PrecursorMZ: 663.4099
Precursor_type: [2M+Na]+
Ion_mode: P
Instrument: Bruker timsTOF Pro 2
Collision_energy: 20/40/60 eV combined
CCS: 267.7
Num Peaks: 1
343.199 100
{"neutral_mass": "320.2100", "formula": "C18H28N2O3"}
